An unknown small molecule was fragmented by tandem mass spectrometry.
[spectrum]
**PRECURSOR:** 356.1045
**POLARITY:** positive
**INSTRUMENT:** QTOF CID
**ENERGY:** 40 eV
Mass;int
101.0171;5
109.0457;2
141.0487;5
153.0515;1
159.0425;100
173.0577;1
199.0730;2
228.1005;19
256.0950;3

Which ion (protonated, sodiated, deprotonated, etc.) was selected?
[M+H]+
Exact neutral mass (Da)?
355.0966
Parent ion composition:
C16H17F3N3OS+
Fragment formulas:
256.0950 C13H13F3NO+; 228.1005 C12H13F3N+; 159.0425 C8H6F3+; 101.0171 C3H5N2S+
Interpret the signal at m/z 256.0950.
C13H13F3NO+
Mass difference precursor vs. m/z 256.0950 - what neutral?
C3H4N2S
Proposed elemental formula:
C16H16F3N3OS
Unsaturation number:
9
Substructure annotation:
amide, tertiary amine, benzene ring, thiazole, trifluoromethyl
Predicted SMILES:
c1cc(C(F)(F)F)ccc1CN(CC(=O)Nc1nccs1)C1CC1
